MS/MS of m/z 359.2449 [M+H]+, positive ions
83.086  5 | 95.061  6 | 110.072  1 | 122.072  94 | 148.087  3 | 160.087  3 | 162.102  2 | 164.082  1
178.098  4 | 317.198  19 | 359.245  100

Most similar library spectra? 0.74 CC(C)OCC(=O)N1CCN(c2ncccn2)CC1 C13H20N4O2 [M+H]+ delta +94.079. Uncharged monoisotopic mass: 358.2369. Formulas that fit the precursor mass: C17H31FN4O3 (-1.1 ppm), C20H30N4O2 (+2.1 ppm), C14H32F2N4O4 (-4.3 ppm), C15H31ClN8 (+4.5 ppm); 24 CHNOPSFCl formulas within 10 ppm. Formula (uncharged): C20H30N4O2. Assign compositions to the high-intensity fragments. 317.198 C17H25N4O2+, 122.072 C6H8N3+, 95.061 C5H7N2+. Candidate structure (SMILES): Cc1cc(N2CC3(CN(C(=O)C4(C)CC(C)C4)CC(C)(C)O3)C2)ncn1. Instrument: Bruker timsTOF Pro 2. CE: 20/40/60 eV combined. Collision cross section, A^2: 196.8.
